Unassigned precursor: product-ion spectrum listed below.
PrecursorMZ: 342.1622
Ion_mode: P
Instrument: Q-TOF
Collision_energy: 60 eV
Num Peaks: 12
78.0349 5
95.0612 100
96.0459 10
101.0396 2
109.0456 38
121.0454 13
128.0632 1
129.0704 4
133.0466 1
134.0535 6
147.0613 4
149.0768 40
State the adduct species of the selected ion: [M+H]+. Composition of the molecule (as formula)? C19H20FN3O2. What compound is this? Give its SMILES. O=C(CCNC(=O)C1(c2cccc(F)c2)CCC1)Nc1ccncc1.
